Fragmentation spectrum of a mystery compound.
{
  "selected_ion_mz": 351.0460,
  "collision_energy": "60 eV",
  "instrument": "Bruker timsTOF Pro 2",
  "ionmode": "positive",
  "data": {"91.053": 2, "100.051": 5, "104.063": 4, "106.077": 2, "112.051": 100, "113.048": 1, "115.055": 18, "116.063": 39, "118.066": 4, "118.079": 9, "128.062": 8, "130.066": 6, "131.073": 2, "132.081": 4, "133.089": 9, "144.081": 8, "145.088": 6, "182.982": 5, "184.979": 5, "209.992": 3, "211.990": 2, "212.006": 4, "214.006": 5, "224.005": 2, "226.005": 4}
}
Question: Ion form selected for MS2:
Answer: [M+H]+
Question: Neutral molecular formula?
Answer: C14H15BrN4O2
Question: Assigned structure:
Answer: C1Cc2cc(Br)ccc2CN1C(=O)Cn1ncn(C)c1=O
